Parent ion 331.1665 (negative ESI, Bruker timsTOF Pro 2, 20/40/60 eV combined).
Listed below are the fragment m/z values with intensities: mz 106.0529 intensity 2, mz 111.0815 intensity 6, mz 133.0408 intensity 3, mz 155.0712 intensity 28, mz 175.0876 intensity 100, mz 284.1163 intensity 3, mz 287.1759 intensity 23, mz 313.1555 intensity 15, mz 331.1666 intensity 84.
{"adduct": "[M-H]-", "candidate_formulas": "C18H24N2O4 (+0.5 ppm), C15H28ClF3O2 (+2.4 ppm), C15H25FN2O5 (-2.9 ppm), C17H27F2O2P (+6.3 ppm); 35 CHNOPSFCl formulas within 10 ppm", "formula": "C18H24N2O4", "fragments": "313.1555 C18H21N2O3-; 287.1759 C17H23N2O2-; 175.0876 C10H11N2O-; 155.0712 C8H11O3-; 111.0815 C7H11O-", "neutral_losses": "H2O (water) to 313.1555; CO2 (carbon dioxide) to 287.1759", "smiles": "CCC(CC)(CC(=O)Nc1ccc(N2CCCC2=O)cc1)C(=O)O"}
